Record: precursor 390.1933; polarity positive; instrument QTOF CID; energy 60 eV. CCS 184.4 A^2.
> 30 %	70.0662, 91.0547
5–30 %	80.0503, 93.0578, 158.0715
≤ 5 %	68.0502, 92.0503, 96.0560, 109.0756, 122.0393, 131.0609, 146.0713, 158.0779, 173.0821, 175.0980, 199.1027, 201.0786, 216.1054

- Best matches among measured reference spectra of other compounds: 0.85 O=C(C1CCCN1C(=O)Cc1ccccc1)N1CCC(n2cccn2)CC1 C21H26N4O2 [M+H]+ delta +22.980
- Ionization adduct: [M+H]+
- Candidate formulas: C22H23N5O2 (+2.2 ppm), C17H24ClN9 (+4.4 ppm), C14H30F3N5S2 (-8.9 ppm); 75 CHNOPSFCl formulas within 10 ppm
- Proposed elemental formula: C22H23N5O2
- Interpreted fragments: 175.0980 C9H11N4+; 158.0715 C9H8N3+; 96.0560 C4H6N3+; 93.0578 C6H7N+; 92.0503 C6H6N+; 91.0547 C7H7+; 80.0503 C5H6N+; 70.0662 C4H8N+
- What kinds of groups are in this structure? amide, benzene ring, pyridine, pyrrolidine, pyrazole
- Write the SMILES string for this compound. O=C(Nc1cnn(Cc2ccncc2)c1)C1CCCN1C(=O)Cc1ccccc1
